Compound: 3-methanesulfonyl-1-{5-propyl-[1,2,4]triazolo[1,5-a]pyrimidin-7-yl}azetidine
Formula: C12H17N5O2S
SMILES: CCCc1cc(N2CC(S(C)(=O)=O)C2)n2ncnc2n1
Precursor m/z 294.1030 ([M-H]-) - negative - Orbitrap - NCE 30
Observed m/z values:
S above 30% of base peak: 78.9855 | M 5-30%: 63.9620 105.0012 214.1099 294.1038
